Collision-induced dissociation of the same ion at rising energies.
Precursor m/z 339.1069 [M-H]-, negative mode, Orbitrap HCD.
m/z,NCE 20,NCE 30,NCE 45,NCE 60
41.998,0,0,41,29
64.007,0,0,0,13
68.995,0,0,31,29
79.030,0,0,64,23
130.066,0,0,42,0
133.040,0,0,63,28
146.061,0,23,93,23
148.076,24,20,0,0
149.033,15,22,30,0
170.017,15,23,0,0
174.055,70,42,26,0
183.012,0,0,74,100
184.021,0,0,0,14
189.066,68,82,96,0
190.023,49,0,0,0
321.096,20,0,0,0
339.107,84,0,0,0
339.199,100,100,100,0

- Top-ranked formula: C15H15F3N4O2
- Annotation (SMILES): C1(NC(=O)Nc2cnn(CC(F)(F)F)c2)c2ccccc2CC1O
